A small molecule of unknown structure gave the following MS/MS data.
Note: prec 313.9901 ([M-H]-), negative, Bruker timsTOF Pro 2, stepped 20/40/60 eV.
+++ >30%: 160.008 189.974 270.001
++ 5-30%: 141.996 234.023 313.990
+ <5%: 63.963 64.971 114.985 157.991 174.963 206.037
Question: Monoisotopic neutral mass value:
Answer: 314.9968
Question: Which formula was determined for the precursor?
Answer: C12H9ClNO5S-
Question: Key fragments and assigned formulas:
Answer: 270.001 C11H9ClNO3S-, 189.974 C6H5ClNO2S-, 160.008 C5H6NO3S-
Question: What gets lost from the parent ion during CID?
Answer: CO2 (carbon dioxide) to 270.001
Question: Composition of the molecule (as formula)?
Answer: C12H10ClNO5S
Question: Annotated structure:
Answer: c1(C(=O)O)ccc(Cl)c(S(=O)(=O)NCc2ccco2)c1
